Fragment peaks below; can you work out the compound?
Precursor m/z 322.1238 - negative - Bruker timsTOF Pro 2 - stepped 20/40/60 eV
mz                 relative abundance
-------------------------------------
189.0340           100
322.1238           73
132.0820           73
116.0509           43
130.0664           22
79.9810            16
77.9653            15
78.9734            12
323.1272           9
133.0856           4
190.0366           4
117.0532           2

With [M-H]- as the ion type, we get M = 322.1238 + 1.0073 = 323.1311.
10 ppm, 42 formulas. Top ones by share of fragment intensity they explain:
C13H15F2N7O +1.4 ppm, 83%
C10H16F3N7O2 -2.1 ppm, 81%
C15H21N3O3S +2.2 ppm, 97%
C10H19F2N7OS -9.0 ppm, 83%
A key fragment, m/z 79.9810, matches H2NO2S- derived from C15H21N3O3S and has no counterpart in C13H15F2N7O.
With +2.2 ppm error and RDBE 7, C15H21N3O3S fits the fragments better than the alternatives.
Fragment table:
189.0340 C6H9N2O3S-, loss of C9H11N
132.0820 C9H10N-, loss of C6H10N2O3S
130.0664 C9H8N-, loss of C6H12N2O3S
116.0509 C8H6N-, loss of C7H14N2O3S
79.9810 H2NO2S-, loss of C15H18N2O
78.9734 HNO2S-, loss of C15H19N2O
77.9653 NO2S-, loss of C15H20N2O
Q: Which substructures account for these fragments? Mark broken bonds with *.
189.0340 *C(=O)C1CCN(S(N)(=O)=O)CC1
132.0820 *N1c2ccccc2CC1C
130.0664 *N1c2ccccc2CC1C
116.0509 *C1Cc2ccccc2N1*
With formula C15H21N3O3S, the structure that explains the spectrum is CC1Cc2ccccc2N1C(=O)C1CCN(S(N)(=O)=O)CC1.
Note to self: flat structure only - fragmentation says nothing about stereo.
